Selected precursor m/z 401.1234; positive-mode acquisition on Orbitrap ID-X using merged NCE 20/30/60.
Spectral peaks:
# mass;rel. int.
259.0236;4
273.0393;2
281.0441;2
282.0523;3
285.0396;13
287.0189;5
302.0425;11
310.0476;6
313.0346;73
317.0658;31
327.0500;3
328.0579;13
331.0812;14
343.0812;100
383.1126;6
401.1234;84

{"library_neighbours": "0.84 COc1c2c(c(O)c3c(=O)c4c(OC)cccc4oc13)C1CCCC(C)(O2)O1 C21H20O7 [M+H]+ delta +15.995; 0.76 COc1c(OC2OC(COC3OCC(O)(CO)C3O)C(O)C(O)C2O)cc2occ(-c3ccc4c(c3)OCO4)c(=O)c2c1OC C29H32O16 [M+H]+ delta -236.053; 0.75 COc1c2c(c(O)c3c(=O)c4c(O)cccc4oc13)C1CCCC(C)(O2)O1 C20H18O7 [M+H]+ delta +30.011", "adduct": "[M+H]+", "formula": "C21H20O8", "fragments": "383.1126 C21H19O7+; 343.0812 C18H15O7+; 331.0812 C17H15O7+; 328.0579 C17H12O7+; 317.0658 C16H13O7+; 313.0346 C16H9O7+; 302.0425 C15H10O7+; 285.0396 C15H9O6+", "neutral_losses": "H2O (water) to 383.1126", "class": "Organoheterocyclic compounds > Benzopyrans > 1-benzopyrans", "smiles": "c1cc(O)c(OC)c2c(=O)c3c(O)c4c(c(OC)c3oc12)OC1(C)CCCC4O1"}
